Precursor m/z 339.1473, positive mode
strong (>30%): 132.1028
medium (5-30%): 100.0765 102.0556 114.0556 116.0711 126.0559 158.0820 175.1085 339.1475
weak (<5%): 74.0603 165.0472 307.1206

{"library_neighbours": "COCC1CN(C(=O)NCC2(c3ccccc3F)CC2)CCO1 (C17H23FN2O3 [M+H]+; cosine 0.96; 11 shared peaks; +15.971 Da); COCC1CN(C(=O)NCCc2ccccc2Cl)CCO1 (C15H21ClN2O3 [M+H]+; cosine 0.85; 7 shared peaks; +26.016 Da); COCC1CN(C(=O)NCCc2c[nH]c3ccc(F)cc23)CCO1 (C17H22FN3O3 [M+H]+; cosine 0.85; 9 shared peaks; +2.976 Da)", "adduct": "[M+H]+", "neutral_mass": "338.1397", "formula": "C17H23ClN2O3", "groups": "methoxy, urea, benzene ring, morpholine, aryl chloride", "smiles": "COCC1CN(C(=O)NCC2(c3ccc(Cl)cc3)CC2)CCO1", "instrument": "Bruker timsTOF Pro 2", "collision_energy": "20 eV", "ccs": "173.3"}
